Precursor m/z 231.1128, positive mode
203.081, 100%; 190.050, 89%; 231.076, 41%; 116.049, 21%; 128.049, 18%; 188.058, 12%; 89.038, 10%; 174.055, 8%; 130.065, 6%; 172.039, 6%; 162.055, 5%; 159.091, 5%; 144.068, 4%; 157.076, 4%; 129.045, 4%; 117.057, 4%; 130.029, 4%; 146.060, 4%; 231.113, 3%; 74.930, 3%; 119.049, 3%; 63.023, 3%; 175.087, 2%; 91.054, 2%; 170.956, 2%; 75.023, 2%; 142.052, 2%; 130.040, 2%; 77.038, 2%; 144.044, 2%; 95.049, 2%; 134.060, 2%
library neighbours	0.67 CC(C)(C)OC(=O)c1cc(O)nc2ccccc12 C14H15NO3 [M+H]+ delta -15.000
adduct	[M+H-H2O]+
candidate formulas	C13H16N2O3 (0.0 ppm), C11H18F2N2S (+0.9 ppm), C10H17FN2O4 (-4.6 ppm); 5 CHNOPSFCl formulas within 5 ppm
formula	C13H16N2O3
fragments	203.081 C11H11N2O2+, 188.058 C10H8N2O2+, 174.055 C10H8NO2+, 172.039 C10H6NO2+, 130.065 C9H8N+, 128.049 C9H6N+, 116.049 C8H6N+, 89.038 C7H5+
smiles	CN1CCN(C(=O)c2ccccc2C(=O)O)CC1
instrument	Orbitrap ID-X, MSn scans merged into one pseudo-MS2
collision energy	merged NCE 20/30/40/60
